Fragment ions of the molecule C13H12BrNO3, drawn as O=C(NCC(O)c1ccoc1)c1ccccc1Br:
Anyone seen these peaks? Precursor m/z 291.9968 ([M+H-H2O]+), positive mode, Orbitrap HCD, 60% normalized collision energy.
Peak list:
Faint, <5% | 154.9491
Moderate, 5-30% | 172.9595,94.0409
Intense, >30% | 182.9439
